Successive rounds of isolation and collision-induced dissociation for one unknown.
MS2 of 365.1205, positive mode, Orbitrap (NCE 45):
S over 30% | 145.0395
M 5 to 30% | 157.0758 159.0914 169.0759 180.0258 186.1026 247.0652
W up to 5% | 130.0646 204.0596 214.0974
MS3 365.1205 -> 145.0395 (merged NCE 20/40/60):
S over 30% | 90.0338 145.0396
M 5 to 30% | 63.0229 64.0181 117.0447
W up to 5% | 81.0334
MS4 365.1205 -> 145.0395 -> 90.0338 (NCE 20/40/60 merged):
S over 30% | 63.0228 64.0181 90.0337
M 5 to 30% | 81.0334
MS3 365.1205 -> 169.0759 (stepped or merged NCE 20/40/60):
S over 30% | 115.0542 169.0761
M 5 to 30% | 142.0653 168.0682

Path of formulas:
C20H15F2N4O+ -(C9H6F2N2O)-> C11H9N2+
Which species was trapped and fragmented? [M+H]+. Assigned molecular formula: C20H14F2N4O. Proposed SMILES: O=C(c1cc2c(F)ccc(F)c2[nH]1)N1Cc2cnn(-c3ccccc3)c2C1.
